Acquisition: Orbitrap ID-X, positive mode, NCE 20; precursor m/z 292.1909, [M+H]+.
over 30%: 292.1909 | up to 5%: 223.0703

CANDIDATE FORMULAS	C17H25NO3 (+0.6 ppm), C15H27F2NS (+1.4 ppm), C10H25N7OS (-1.7 ppm), C14H26FNO4 (-3.3 ppm); 6 CHNOPSFCl formulas within 5 ppm
FORMULA	C17H25NO3
PRECURSOR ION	C17H26NO3+
